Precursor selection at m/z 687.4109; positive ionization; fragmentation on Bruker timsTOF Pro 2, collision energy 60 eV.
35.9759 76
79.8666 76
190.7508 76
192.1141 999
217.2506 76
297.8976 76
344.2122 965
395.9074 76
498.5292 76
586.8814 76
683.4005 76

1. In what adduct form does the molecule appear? [2M+H]+
2. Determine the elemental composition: C18H25N5O2
3. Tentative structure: C1CC(c2ccnn2C)CCN1C(=O)C1CCCOC1c1cn[nH]c1
4. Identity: 4-(1-methyl-1H-pyrazol-5-yl)-1-[(2R,3R)-2-(1H-pyrazol-4-yl)oxane-3-carbonyl]piperidine
